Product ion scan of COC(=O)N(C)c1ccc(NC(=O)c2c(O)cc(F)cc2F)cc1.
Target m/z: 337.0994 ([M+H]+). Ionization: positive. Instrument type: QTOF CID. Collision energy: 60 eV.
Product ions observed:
• (77.040,63)
• (92.051,61)
• (93.058,358)
• (94.066,305)
• (101.021,170)
• (106.054,54)
• (107.061,52)
• (121.077,1000)
• (129.015,30)
• (134.048,63)
• (157.011,526)
Collision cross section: 180.8
